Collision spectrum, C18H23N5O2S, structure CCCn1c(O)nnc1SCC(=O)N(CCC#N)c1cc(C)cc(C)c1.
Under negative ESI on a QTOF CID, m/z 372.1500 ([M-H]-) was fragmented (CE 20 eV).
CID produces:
#M/Z	I (%)
156.035	3.3
157.031	100.0
175.087	4.2
198.034	8.6
319.124	70.1
372.150	71.0
Ion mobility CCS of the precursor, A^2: 186.7
